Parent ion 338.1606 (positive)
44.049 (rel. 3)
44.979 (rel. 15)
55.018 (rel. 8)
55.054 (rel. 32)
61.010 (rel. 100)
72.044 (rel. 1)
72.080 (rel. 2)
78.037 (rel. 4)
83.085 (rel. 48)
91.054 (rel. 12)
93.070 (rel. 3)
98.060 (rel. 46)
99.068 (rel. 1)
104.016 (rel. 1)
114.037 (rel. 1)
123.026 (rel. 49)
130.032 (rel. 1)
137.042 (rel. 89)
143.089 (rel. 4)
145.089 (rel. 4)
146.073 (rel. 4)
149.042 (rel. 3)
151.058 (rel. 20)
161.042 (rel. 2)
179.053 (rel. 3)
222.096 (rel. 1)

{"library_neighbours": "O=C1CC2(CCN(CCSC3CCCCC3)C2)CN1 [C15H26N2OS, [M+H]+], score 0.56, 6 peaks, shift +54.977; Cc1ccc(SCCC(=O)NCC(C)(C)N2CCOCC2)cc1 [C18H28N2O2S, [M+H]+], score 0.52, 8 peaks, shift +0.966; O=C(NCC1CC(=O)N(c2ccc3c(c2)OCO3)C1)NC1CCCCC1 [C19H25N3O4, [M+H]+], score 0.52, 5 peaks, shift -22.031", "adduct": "[M+H]+", "neutral_mass": "337.1534", "formula": "C18H27NOS2", "precursor_ion": "C18H28NOS2+", "fragments": "137.042 C8H9S+; 123.026 C7H7S+; 61.010 C2H5S+", "rdbe": "6", "name": "N-[2-(cyclohexylsulfanyl)ethyl]-3-[(4-methylphenyl)sulfanyl]propanamide", "smiles": "c1cc(SCCC(=O)NCCSC2CCCCC2)ccc1C", "instrument": "Orbitrap ID-X", "collision_energy": "NCE 60%"}
